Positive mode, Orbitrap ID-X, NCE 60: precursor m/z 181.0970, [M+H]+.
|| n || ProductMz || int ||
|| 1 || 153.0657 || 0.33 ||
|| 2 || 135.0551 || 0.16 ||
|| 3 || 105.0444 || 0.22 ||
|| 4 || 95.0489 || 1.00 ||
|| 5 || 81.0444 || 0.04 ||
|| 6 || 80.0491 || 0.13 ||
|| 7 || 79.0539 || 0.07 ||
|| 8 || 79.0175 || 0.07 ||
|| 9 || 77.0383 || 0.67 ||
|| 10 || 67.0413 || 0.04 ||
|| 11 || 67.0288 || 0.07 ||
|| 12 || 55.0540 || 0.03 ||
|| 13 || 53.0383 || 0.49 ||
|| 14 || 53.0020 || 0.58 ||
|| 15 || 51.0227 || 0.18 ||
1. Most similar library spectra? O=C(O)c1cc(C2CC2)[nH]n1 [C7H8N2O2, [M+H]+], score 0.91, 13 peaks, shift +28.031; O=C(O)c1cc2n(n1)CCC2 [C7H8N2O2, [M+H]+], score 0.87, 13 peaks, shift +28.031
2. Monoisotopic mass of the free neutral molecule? 180.0899
3. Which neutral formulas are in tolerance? C9H12N2O2 (-0.9 ppm), C4H13ClN6 (+3.9 ppm)
4. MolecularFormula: C9H12N2O2
5. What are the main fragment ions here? 153.0657 C7H9N2O2+, 135.0551 C7H7N2O+, 105.0444 C6H5N2+
6. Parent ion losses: C2H4 (ethylene) to 153.0657
7. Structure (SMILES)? CCn1nc(C2CC2)cc1C(=O)O
